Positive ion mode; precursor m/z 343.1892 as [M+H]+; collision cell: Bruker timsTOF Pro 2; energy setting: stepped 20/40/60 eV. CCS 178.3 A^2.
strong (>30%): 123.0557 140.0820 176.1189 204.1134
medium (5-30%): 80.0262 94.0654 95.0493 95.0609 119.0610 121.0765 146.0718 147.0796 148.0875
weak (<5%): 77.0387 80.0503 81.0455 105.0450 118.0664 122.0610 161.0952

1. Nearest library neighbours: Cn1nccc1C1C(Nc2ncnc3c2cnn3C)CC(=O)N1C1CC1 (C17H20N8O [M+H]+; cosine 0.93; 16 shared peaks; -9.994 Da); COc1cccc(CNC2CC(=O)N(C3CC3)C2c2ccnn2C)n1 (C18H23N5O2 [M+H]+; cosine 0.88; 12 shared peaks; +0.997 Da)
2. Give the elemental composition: C17H22N6O2
3. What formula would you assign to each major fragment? 204.1134 C11H14N3O+, 176.1189 C10H14N3+, 140.0820 C6H10N3O+, 123.0557 C6H7N2O+, 121.0765 C7H9N2+
4. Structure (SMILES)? C1C(=O)N(C2CC2)C(c2ccnn2C)C1NCc1ccc(OC)nn1
5. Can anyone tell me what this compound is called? (4R,5R)-1-cyclopropyl-4-{[(6-methoxypyridazin-3-yl)methyl]amino}-5-(1-methyl-1H-pyrazol-5-yl)pyrrolidin-2-one
